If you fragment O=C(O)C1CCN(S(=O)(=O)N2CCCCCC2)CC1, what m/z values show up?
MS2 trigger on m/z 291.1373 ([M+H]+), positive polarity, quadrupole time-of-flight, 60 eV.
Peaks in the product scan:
strong (>30%): 82.0655 98.0970 84.0814
medium (5-30%): 70.0657 83.0735 94.0658 80.0498 79.0541 81.0701 96.0802 100.1128
weak (<5%): 128.0711
